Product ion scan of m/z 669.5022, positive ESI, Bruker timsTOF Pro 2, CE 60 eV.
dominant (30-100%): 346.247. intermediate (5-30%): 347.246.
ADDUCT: [2M+Na]+
FORMULA: C18H33N3O2
FRAGMENTS: 346.247 C18H33N3NaO2+
